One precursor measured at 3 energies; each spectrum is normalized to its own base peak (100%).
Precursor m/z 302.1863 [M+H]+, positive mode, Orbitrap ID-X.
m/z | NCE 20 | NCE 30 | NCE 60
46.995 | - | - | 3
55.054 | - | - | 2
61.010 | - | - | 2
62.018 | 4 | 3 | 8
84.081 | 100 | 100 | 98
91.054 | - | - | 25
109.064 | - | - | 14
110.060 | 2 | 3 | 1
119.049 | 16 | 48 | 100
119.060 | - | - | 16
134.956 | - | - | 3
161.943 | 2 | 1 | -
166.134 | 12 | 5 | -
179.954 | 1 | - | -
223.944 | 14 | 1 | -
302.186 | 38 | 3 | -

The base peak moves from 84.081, C5H10N+, at the lowest energy to 119.049, C8H7O+, at the highest.
Question: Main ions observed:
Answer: 166.134 C9H16N3+; 119.049 C8H7O+; 91.054 C7H7+; 84.081 C5H10N+
Question: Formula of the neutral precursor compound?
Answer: C17H23N3O2
Question: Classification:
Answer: Benzenoids > Benzene and substituted derivatives > Toluenes
Question: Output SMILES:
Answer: Cc1ccc(C(=O)N2CCN(C(=O)CN3CCCC3)C2)cc1
